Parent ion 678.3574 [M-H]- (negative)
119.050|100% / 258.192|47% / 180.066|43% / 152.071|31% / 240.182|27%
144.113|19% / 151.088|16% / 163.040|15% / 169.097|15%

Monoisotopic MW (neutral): 679.3653. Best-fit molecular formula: C30H49N9O9. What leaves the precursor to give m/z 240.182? C19H26N4O8. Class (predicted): Amino acids, peptides, and analogues. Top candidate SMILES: CC(C)C(NC(=O)C(CC(=O)O)NC(=O)C(CCCCN)NC(=O)C(N)CCCN=C(N)N)C(=O)NC(Cc1ccc(O)cc1)C(=O)O. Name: Thymopentin. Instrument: Orbitrap ID-X. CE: NCE 60%.
